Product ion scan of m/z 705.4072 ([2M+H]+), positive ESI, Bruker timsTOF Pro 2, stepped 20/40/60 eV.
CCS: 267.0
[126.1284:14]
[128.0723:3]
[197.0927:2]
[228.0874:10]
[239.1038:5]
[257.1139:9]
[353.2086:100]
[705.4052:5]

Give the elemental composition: C18H28N2O5. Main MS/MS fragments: 353.2086 C18H29N2O5+; 228.0874 C10H14NO5+; 126.1284 C8H16N+. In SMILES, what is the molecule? CC1CCC(N2CC(C(=O)N3CCOC(CC(=O)O)C3)CC2=O)CC1.
